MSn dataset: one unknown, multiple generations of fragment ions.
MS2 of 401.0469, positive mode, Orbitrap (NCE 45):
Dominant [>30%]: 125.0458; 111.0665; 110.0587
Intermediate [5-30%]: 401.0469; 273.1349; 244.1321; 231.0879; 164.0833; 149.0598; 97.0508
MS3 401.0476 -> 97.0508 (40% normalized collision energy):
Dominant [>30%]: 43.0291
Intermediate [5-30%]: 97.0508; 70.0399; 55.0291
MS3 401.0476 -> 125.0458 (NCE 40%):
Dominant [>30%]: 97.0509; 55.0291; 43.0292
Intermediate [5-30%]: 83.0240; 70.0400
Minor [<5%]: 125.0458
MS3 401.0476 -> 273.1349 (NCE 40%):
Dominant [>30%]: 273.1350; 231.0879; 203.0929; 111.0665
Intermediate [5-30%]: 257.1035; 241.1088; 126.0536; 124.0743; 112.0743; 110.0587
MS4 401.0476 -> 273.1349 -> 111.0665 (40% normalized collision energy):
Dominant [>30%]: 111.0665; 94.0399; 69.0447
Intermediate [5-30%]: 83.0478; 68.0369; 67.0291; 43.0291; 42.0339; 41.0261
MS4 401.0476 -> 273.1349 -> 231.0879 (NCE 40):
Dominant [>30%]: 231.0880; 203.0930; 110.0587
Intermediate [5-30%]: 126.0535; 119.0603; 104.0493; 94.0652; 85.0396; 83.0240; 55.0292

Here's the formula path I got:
C14H18IN4O2+ -(C11H13IO2)-> C3H5N4+
C14H18IN4O2+ -(C10H13IO)-> C4H5N4O+
C14H18IN4O2+ -(HI)-> C14H17N4O2+ -(C10H10O2)-> C4H7N4+
C14H18IN4O2+ -(HI)-> C14H17N4O2+ -(C3H6)-> C11H11N4O2+
adduct: [M+H]+
formula: C14H17IN4O2
class: Organooxygen compounds / Ethers
smiles: O(c1cc(I)c(OC)cc1C(C)C)c1cnc(N)nc1N
